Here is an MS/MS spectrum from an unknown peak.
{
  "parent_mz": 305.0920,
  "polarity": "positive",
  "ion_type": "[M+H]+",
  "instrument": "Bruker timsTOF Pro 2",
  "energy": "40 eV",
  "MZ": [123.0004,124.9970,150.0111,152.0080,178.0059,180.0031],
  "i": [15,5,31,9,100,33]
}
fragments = 178.0059 C9H5ClNO+; 150.0111 C8H5ClN+
formula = C13H13ClN6O
groups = amide; benzene ring; indole; aryl chloride
name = 5-chloro-N-[1-(1-methyl-1H-1,2,3,4-tetrazol-5-yl)ethyl]-1H-indole-2-carboxamide
smiles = CC(NC(=O)c1cc2cc(Cl)ccc2[nH]1)c1nnnn1C
